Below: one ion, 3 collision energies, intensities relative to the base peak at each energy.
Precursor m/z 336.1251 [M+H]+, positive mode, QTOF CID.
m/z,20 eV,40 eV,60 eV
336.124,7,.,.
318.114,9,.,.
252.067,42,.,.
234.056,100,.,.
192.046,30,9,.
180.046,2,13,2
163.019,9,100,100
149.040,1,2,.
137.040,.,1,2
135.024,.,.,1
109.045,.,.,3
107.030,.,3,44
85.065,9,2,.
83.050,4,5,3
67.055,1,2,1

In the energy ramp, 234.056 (C12H9FNO3+) starts as the base peak and 163.019 (C9H4FO2+) ends as it.
FRAGMENTS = 252.067 C12H11FNO4+; 234.056 C12H9FNO3+; 192.046 C10H7FNO2+; 180.046 C9H7FNO2+; 163.019 C9H4FO2+; 107.030 C7H4F+
FORMULA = C17H18FNO5
SMILES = C1CC(N(CCC(=O)O)C(=O)c2cc3cc(F)ccc3o2)CCO1
